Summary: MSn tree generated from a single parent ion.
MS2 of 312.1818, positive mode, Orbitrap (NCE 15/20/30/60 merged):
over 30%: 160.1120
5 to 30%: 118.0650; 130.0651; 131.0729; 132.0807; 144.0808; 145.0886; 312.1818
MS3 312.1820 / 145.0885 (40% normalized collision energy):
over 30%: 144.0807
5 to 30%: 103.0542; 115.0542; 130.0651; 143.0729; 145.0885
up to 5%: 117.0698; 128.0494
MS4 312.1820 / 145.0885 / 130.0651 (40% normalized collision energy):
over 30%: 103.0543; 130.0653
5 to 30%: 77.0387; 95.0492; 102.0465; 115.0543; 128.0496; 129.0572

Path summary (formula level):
C17H22N5O+, minus C7H11N4O gives C10H11N+, minus CH3 gives C9H8N+
ADDUCT: [M+H]+
FORMULA: C17H21N5O
SMILES: O=C(N1CC(n2cncn2)C1)C1(c2ccc(N(C)C)cc2)CC1
